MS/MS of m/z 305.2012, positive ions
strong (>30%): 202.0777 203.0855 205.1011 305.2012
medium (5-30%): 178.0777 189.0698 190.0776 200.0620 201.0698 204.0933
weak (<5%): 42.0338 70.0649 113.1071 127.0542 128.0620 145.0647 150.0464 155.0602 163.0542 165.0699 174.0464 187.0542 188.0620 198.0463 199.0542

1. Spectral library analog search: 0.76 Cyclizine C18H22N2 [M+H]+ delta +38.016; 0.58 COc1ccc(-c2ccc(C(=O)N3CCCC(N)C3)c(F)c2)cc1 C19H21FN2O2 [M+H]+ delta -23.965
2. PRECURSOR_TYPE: [M+H]+
3. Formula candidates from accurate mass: C21H24N2 (-0.1 ppm), C13H25F5N2 (+0.4 ppm), C18H25FN2O (-3.8 ppm); 6 CHNOPSFCl formulas within 5 ppm
4. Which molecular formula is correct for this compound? C21H24N2
5. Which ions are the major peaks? 205.1011 C16H13+, 204.0933 C16H12+, 203.0855 C16H11+, 202.0777 C16H10+, 200.0620 C16H8+, 190.0776 C15H10+, 189.0698 C15H9+, 178.0777 C14H10+
6. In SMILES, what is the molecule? CN1CCN(CC2c3ccccc3C=Cc3ccccc32)CC1
7. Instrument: Orbitrap ID-X, MSn scans merged into one pseudo-MS2
8. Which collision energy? merged NCE 20/40/45/60
